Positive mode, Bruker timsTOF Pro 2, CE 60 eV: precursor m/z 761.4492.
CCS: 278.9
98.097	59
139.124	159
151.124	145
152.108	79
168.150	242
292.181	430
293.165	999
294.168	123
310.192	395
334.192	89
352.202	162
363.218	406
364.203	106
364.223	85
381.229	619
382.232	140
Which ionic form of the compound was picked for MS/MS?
[2M+H]+
Best-fit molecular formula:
C22H28N4O2
Fragment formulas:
381.229 C22H29N4O2+, 363.218 C22H27N4O+, 310.192 C19H24N3O+, 293.165 C19H21N2O+, 292.181 C19H22N3+
Enter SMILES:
Cc1ccc(-c2cncc(C(=O)N3CCCCC3CNC(=O)CCN)c2)cc1
